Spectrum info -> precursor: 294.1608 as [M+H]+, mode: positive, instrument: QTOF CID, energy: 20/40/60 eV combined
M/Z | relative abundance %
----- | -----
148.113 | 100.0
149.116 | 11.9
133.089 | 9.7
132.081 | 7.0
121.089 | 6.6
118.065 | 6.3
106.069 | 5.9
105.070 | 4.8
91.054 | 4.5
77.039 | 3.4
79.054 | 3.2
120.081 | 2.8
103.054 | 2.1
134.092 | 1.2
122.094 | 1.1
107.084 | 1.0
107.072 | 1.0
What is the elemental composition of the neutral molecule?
C18H19N3O
SMILES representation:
Cc1cc(C)cc(NC(C)C(=O)Nc2cccc(C#N)c2)c1
